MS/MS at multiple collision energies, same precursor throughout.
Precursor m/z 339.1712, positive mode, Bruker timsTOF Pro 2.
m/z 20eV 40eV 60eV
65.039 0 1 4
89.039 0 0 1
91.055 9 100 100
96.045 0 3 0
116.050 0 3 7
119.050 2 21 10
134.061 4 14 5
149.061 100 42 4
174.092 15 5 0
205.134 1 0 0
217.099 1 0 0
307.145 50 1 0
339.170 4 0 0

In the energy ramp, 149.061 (C9H9O2+) starts as the base peak and 91.055 (C7H7+) ends as it.
1. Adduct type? [M+H]+
2. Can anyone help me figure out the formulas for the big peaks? 307.145 C19H19N2O2+, 174.092 C11H12NO+, 149.061 C9H9O2+, 134.061 C8H8NO+, 119.050 C8H7O+, 91.055 C7H7+
3. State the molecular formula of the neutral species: C20H22N2O3
4. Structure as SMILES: C(OC)c1ccccc1C(=O)NC1CC(=O)N(Cc2ccccc2)C1
